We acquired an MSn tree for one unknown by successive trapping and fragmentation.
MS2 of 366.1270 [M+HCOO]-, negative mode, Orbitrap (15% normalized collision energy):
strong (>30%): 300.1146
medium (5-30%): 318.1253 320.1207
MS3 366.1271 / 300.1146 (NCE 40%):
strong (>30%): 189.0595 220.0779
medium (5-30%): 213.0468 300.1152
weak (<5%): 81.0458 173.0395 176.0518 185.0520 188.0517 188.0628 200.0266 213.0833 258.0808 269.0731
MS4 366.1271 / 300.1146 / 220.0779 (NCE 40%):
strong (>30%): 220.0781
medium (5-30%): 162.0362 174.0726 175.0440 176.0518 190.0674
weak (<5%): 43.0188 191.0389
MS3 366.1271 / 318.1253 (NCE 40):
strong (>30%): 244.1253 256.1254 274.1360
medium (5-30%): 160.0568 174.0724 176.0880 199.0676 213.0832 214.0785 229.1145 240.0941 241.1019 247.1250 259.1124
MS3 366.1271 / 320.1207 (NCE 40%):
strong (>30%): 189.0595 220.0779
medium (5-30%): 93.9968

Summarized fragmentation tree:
C17H18F2N3O4-, minus CH3FO2 gives C16H15FN3O2-, minus C4H4N2 gives C12H11FNO2-
C17H18F2N3O4-, minus CH2O2 gives C16H16F2N3O2-
{"formula": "C16H17F2N3O2", "smiles": "Cn1cc(NC(=O)C2(c3ccc(F)cc3F)CCOCC2)cn1"}
